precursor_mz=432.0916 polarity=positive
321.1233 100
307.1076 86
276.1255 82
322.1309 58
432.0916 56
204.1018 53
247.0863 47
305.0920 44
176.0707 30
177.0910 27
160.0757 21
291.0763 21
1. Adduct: [M+H]+
2. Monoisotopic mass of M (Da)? 431.0845
3. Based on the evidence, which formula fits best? C20H22BrN3O3
4. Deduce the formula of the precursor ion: C20H23BrN3O3+
5. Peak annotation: 322.1309 C19H18N2O3+, 321.1233 C19H17N2O3+, 307.1076 C18H15N2O3+, 276.1255 C18H16N2O+, 204.1018 C12H14NO2+
6. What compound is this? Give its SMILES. N1=C(c2ccc(Br)cc2)c2cc(OC)c(OC)cc2CC(C)N1C(=O)NC
7. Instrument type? Orbitrap ID-X, MSn scans merged into one pseudo-MS2
8. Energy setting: stepped or merged NCE 20/30/40/60
